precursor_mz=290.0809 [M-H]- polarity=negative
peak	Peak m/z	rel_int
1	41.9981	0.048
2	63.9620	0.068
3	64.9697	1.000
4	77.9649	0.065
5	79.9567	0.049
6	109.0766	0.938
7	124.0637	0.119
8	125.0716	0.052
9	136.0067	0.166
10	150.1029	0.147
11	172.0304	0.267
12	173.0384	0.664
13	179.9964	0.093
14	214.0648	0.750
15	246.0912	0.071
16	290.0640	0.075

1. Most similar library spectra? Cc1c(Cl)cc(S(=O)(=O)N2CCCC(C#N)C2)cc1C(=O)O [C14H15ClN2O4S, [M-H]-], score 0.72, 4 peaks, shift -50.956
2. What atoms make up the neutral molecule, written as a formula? C10H17N3O5S
3. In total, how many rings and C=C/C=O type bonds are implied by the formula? 4
4. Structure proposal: COCC(NS(=O)(=O)c1cnc(C(C)C)[nH]1)C(=O)O
5. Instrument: Orbitrap ID-X
6. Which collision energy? NCE 30%
